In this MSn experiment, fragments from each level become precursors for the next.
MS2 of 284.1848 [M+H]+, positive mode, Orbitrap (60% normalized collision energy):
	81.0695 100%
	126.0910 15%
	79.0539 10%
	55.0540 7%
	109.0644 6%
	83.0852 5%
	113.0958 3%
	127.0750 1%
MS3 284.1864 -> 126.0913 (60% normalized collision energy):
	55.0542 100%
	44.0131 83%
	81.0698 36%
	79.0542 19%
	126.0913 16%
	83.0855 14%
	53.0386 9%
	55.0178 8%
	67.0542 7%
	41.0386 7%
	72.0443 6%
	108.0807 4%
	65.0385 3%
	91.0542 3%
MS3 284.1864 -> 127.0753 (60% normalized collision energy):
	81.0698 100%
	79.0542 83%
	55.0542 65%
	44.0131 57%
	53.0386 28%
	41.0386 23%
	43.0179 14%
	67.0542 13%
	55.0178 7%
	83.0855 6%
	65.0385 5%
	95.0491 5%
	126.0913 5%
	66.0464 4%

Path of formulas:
C15H26NO4+ -(C8H14O3)-> C7H12NO+
C15H26NO4+ -(C8H15NO2)-> C7H11O2+
Q: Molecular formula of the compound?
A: C15H25NO4
Q: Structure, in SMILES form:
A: C1(C(=O)O)CCC(NC(=O)C2(OC)CCCCC2)CC1
